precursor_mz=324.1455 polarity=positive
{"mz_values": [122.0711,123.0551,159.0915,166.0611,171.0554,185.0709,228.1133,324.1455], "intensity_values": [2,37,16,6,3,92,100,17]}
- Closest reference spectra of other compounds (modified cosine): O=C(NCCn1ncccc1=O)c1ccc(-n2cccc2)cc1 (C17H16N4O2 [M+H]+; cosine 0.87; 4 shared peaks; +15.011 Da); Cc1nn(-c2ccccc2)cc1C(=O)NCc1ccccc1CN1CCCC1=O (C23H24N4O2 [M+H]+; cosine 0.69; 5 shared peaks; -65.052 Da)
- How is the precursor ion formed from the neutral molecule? [M+H]+
- Candidate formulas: C17H17N5O2 (0.0 ppm), C9H18F5N5O2 (+0.5 ppm), C13H22FNO7 (+0.6 ppm), C12H18ClN9 (+2.6 ppm), C11H23Cl2N7 (-3.0 ppm); 17 CHNOPSFCl formulas within 5 ppm
- Which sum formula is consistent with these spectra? C17H17N5O2
- Can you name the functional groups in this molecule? amide, benzene ring, pyrazole
- Report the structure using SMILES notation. C(Cn1ncccc1=O)NC(=O)c1cc(-c2ccccc2)nn1C
- Which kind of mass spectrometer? Orbitrap ID-X
- Collision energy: 30% (normalized)
